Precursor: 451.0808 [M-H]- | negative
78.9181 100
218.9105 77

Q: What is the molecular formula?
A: C19H25BrN4O2S
Q: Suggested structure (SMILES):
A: C(NS(=O)(=O)c1ccc(Br)cc1)C(c1cccnc1)N1CCN(CC)CC1
Q: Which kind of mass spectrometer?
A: Orbitrap ID-X
Q: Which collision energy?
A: NCE 45%
